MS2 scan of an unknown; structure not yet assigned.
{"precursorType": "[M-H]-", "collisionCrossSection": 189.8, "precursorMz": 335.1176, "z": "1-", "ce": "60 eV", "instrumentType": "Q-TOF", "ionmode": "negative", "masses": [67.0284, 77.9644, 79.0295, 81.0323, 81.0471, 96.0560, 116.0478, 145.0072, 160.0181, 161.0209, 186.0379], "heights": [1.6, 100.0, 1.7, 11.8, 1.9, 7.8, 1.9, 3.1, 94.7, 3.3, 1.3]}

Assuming [M-H]-, subtracting the adduct gives 335.1176 + 1.0073 = 336.1249 Da for the neutral.
Only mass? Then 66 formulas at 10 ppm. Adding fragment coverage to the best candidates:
C11H24F3N2O2PS +0.2 ppm, 88%
C9H21N8O2PS +0.9 ppm, 99%
C10H20F4N4O2S +1.7 ppm, 97%
C15H20N4O3S -2.2 ppm, 99%
C12H21FN4O4S -5.6 ppm, 99%
Coverage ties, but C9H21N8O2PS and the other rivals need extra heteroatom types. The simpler C15H20N4O3S is right (-2.2 ppm; RDBE 8).
Diagnostic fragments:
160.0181 C4H6N3O2S-, loss of C11H13NO
145.0072 C4H5N2O2S-, loss of C11H14N2O
77.9644 NO2S-, loss of C15H19N3O
Parts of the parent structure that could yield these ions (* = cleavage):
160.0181 *NS(=O)(=O)c1ccnn1C
145.0072 *S(=O)(=O)c1ccnn1C
77.9644 *NS(*)(=O)=O
Candidate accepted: COc1ccccc1N1CCC(NS(=O)(=O)c2ccnn2C)C1, C15H20N4O3S.
